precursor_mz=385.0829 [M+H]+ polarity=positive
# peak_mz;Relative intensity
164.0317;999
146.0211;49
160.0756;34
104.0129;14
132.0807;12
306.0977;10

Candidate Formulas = C12H21N2O8PS (0.0 ppm), C17H15F3N2O3S (+0.2 ppm), C11H23ClFO9P (+1.0 ppm), C15H17F4O5P (+1.7 ppm), C20H9FN6O2 (-3.8 ppm); 100 CHNOPSFCl formulas within 5 ppm
Formula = C17H15F3N2O3S
Fragments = 160.0756 C10H10NO+; 146.0211 C6H3F3N+
Groups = amide; sulfone; benzene ring; pyridine; trifluoromethyl
Smiles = CS(=O)(=O)c1ccc2c(c1)N(C(=O)c1ccc(C(F)(F)F)cn1)CCC2
Instrument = Orbitrap ID-X
Collision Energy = NCE 60%
